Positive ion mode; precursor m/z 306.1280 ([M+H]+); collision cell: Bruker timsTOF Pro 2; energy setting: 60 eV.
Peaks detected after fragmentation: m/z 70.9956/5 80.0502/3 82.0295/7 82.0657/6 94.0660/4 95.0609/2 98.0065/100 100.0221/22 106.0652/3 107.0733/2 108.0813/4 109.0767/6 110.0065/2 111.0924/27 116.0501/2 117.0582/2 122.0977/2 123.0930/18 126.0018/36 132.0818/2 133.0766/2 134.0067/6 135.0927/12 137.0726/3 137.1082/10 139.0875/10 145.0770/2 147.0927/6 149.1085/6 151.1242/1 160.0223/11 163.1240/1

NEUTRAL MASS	305.1198
PRECURSOR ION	C15H20N3O2S+
FRAGMENTS	126.0018 C5H4NOS+, 123.0930 C7H11N2+, 111.0924 C6H11N2+, 100.0221 C4H6NS+, 98.0065 C4H4NS+
FORMULA	C15H19N3O2S
RDBE	8
GROUPS	amide; thiophene; pyrazole
SMILES	Cc1nn(C)c(C)c1C1OCCC1C(=O)Nc1ccsc1
